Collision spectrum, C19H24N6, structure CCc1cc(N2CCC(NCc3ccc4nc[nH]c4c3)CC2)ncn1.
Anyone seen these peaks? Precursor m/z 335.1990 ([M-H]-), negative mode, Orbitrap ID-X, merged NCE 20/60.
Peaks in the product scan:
129.0454 [5] <C8H5N2->
130.0531 [90] <C8H6N2->
131.0609 [5] <C8H7N2->
335.1991 [100] <C19H23N6->
